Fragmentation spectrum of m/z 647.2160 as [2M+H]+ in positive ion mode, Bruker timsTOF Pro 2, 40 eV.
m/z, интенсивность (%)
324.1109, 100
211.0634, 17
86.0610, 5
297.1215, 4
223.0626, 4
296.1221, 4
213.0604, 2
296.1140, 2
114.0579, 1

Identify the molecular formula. C15H18ClN3O3
Proposed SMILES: O=C(NC1CCN(c2ccccc2Cl)C1=O)C1CNCCO1
